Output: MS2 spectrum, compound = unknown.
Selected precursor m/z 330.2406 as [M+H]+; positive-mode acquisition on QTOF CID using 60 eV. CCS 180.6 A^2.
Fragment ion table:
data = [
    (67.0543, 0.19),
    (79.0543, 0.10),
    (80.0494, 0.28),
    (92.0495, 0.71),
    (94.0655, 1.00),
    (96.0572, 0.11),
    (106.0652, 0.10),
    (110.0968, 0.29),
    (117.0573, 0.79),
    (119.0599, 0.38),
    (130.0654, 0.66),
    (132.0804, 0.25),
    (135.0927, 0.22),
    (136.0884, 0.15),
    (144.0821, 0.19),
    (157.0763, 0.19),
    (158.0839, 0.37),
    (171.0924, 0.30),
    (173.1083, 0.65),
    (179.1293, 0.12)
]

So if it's [M+H]+, the molecule itself is 330.2406 - 1.0073 = 329.2333 Da.
Mass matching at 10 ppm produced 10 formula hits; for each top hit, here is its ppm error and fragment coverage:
C17H27N7 +1.6 ppm, 100%
C14H28FN7O -1.9 ppm, 66%
C21H31NO2 -6.5 ppm, 70%
C14H31N7S -8.6 ppm, 46%
The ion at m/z 173.1083 discriminates the candidates: C17H27N7 gives C11H13N2+, while C21H31NO2 offers no subformula.
Fragment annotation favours C17H27N7, with a +1.6 ppm error and RDBE of 8.
Assigned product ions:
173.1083 C11H13N2+, loss of C6H15N5
158.0839 C10H10N2+, loss of C7H18N5
130.0654 C9H8N+, loss of C8H20N6
119.0599 C7H7N2+, loss of C10H21N5
117.0573 C8H7N+, loss of C9H21N6
94.0655 C6H8N+, loss of C11H20N6
92.0495 C6H6N+, loss of C11H22N6
Everything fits C(c1nnnn1C(C)C)N(C)CC1CCN(C)C1c1cccnc1, a C17H27N7 molecule.
This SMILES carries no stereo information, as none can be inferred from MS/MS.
